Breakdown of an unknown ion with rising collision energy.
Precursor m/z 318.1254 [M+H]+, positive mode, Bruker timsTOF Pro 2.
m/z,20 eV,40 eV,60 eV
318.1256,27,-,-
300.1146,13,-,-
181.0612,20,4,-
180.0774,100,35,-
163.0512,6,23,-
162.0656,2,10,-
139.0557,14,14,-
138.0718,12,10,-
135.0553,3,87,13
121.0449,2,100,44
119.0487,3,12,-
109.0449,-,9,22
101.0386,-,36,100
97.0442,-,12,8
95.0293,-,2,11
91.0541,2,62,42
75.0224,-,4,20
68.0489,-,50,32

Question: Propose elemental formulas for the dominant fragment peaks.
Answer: 300.1146 C16H15FN3O2+, 162.0656 C8H8N3O+, 139.0557 C8H8FO+, 138.0718 C8H9FN+, 135.0553 C7H7N2O+, 121.0449 C8H6F+, 119.0487 C8H7O+, 109.0449 C7H6F+
Question: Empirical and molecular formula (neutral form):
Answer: C16H16FN3O3
Question: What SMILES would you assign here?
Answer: OCC(NC(=O)c1cc(=O)[nH]c(C2CC2)n1)c1cccc(F)c1
Question: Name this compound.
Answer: 2-cyclopropyl-N-[1-(3-fluorophenyl)-2-hydroxyethyl]-6-oxo-1,6-dihydropyrimidine-4-carboxamide
